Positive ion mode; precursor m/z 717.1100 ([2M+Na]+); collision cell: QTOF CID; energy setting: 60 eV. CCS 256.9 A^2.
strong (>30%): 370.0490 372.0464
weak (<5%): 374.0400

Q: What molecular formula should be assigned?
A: C14H18ClNO5S
